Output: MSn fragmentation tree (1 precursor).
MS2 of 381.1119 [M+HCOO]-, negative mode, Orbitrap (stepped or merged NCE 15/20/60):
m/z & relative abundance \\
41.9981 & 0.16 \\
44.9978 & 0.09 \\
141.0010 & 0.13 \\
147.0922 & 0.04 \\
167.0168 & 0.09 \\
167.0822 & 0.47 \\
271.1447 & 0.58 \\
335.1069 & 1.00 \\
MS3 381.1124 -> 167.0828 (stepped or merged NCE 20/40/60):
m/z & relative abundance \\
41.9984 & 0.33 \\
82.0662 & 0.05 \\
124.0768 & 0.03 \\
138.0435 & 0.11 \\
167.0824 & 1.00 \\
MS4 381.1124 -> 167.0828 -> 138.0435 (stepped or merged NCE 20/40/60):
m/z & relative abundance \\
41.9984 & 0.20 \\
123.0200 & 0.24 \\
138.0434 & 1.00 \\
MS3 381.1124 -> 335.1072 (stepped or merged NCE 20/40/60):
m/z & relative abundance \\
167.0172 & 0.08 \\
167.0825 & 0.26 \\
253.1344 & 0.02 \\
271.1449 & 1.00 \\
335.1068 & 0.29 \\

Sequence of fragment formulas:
C17H21N2O6S- -(C9H10O4S)-> C8H11N2O2- -(C2H5)-> C6H6N2O2-
C17H21N2O6S- -(CH2O2)-> C16H19N2O4S-
{"formula": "C16H20N2O4S", "smiles": "CNC(=O)C1(NC(=O)C2Cc3ccccc3S2(=O)=O)CCCC1"}
